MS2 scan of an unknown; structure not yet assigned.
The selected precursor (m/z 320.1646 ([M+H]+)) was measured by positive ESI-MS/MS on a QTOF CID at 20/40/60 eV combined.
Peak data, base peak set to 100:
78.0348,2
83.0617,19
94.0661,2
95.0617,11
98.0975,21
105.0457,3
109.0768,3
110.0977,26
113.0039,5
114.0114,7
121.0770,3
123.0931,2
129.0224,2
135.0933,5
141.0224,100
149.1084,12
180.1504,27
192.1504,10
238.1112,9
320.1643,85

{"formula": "C16H22ClN5", "smiles": "CN1CCCC(CNc2ccncc2Cl)C1c1cncn1C"}
